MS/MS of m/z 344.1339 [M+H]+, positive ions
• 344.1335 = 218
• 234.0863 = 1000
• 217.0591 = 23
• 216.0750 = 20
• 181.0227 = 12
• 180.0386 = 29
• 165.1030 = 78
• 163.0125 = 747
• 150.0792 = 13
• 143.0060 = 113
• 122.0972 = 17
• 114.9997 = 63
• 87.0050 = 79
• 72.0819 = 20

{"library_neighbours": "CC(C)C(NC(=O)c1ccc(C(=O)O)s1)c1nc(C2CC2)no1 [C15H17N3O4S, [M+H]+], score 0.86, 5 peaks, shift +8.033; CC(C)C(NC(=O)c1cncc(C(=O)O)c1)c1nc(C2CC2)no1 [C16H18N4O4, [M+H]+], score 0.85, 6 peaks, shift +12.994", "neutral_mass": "343.1256", "candidate_formulas": "C14H16F3N5O2 (+3.0 ppm), C14H25ClF2NO2P (-3.9 ppm), C15H25Cl2F2NO (-4.4 ppm), C9H17ClF3N9 (+5.4 ppm); 57 CHNOPSFCl formulas within 10 ppm", "formula": "C14H16F3N5O2", "smiles": "CC(C)C(NC(=O)c1cc(C(F)(F)F)n[nH]1)c1nc(C2CC2)no1", "instrument": "Bruker timsTOF Pro 2", "collision_energy": "stepped 20/40/60 eV", "ccs": "177.7"}
